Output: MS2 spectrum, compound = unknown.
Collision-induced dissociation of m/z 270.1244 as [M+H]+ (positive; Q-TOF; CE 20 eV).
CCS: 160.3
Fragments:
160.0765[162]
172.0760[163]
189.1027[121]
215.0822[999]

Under [M+H]+, neutral M equals 270.1244 - 1.0073 = 269.1171 Da.
Mass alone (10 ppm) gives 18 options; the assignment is C15H15N3O2, error +2.6 ppm, RDBE 10.
Top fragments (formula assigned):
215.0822 C12H11N2O2+, loss of C3H5N
189.1027 C11H13N2O+, loss of C4H3NO
172.0760 C11H10NO+, loss of C4H6N2O
160.0765 C10H10NO+, loss of C5H6N2O
The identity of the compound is C#CCNC(=O)NCCc1coc(-c2ccccc2)n1, formula C15H15N3O2.
